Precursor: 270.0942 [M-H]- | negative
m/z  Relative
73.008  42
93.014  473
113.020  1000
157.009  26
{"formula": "C13H15F2NO3", "precursor_ion": "C13H14F2NO3-", "rdbe": "6", "smiles": "CC(C)CC(NC(=O)c1ccc(F)c(F)c1)C(=O)O", "name": "2-[(3,4-DIFLUOROPHENYL)FORMAMIDO]-4-METHYLPENTANOIC ACID", "instrument": "Orbitrap ID-X", "collision_energy": "NCE 60"}
